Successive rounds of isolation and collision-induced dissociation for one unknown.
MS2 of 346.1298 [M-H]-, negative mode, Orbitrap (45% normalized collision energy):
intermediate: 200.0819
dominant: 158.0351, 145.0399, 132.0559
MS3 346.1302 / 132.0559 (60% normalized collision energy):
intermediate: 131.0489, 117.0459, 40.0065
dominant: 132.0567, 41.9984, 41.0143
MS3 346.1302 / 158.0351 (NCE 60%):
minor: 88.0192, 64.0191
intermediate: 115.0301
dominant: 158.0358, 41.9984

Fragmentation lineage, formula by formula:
C19H16N5O2-, minus C12H10N2O2 gives C7H6N3-
C19H16N5O2-, minus C11H12N2O gives C8H4N3O-
FORMULA	C19H17N5O2
SMILES	CCC(C(=O)Nc1nc2ccccc2[nH]1)n1cnc2ccccc2c1=O
